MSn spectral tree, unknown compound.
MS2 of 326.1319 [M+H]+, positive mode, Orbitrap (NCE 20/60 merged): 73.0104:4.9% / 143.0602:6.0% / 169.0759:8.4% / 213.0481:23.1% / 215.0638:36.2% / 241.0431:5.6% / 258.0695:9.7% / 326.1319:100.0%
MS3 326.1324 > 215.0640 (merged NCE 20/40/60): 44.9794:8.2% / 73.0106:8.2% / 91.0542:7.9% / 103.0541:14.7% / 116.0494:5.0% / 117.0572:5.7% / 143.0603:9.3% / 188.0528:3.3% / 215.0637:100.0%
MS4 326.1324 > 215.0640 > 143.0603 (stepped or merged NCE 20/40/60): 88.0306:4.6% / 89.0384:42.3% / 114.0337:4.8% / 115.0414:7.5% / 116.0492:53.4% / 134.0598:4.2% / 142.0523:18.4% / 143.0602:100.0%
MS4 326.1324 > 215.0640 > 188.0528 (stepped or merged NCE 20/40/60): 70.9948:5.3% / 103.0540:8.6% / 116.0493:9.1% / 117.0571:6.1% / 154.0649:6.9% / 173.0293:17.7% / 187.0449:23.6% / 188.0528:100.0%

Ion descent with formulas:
C18H20N3OS+ -(C6H9NO)-> C12H11N2S+ -(CHN)-> C11H10NS+
Which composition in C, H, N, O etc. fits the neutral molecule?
C18H19N3OS
What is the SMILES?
Cc1c(C(=O)NC2CCCC2)sc2nc(-c3ccccc3)cn12
